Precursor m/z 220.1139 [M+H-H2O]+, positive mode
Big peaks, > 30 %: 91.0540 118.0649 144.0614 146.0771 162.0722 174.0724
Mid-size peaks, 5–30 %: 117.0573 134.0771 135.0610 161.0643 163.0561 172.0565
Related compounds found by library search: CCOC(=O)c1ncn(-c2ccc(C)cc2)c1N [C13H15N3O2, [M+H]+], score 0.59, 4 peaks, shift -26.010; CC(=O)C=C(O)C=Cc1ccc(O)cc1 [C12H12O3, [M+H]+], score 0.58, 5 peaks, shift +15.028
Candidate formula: C11H16BNO4
Precursor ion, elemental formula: C11H15BNO3+
What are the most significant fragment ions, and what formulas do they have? 174.0724 C9H9BNO2+, 162.0722 C8H9BNO2+, 146.0771 C8H9BNO+, 118.0649 C8H8N+, 91.0540 C7H7+
Chemical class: Benzenoids / Phenol ethers
Anyone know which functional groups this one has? alcohol; primary amine; benzene ring
Predicted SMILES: O(CCCO)c1cccc2c1B(O)OC2CN
Which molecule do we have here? Epetraborole
MS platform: Orbitrap ID-X
Energy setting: 60% (normalized)
